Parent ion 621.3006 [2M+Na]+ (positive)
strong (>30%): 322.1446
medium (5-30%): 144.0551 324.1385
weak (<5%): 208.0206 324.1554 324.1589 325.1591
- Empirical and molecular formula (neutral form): C15H25NO3S
- Major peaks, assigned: 322.1446 C15H25NNaO3S+; 144.0551 C8H9NaO+
- Please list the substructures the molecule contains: sulfonamide; benzene ring
- Give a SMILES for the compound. CCCOc1cc(C)c(C)cc1S(=O)(=O)N(CC)CC
- Instrument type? Bruker timsTOF Pro 2
- Energy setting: 60 eV
- CCS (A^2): 249.2
